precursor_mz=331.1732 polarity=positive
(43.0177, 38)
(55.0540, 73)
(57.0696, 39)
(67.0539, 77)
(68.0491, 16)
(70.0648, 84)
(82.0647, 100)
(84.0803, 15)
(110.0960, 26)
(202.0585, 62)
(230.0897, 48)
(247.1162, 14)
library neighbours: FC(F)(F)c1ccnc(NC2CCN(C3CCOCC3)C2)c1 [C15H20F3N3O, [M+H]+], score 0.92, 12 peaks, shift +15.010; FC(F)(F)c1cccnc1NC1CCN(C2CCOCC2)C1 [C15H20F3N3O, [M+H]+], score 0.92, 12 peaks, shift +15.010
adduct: [M+H]+
formula: C15H21F3N4O
precursor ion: C15H22F3N4O+
fragments: 202.0585 C8H7F3N3+; 82.0647 C5H8N+; 70.0648 C4H8N+; 67.0539 C5H7+; 55.0540 C4H7+
smiles: Cc1nc(NC2CCN(C3CCOCC3)C2)cc(C(F)(F)F)n1
name: 2-methyl-N-[1-(oxan-4-yl)pyrrolidin-3-yl]-6-(trifluoromethyl)pyrimidin-4-amine
instrument: Orbitrap ID-X
collision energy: 60% (normalized)
